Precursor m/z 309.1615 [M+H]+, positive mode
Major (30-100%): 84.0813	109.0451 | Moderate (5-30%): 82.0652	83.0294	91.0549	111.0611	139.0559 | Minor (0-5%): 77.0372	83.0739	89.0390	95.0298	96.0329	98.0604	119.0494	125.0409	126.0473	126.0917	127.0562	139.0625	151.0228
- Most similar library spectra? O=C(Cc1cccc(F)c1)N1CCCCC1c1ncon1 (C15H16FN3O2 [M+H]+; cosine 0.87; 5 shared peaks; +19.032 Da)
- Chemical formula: C16H21FN2O3
- Fragment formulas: 139.0559 C8H8FO+; 109.0451 C7H6F+; 84.0813 C5H10N+; 83.0294 C5H4F+; 82.0652 C5H8N+
- Peaks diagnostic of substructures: 109.0451 = fluorobenzyl; 84.0813 = tetrahydropyridinium (piperidine type)
- SMILES: CC(=O)N1CCC(NC(=O)COc2ccc(C)c(F)c2)CC1
- Structure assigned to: N-(1-acetylpiperidin-4-yl)-2-(3-fluoro-4-methylphenoxy)acetamide
- Instrument: Bruker timsTOF Pro 2
- Energy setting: 60 eV
- CCS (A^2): 174.3
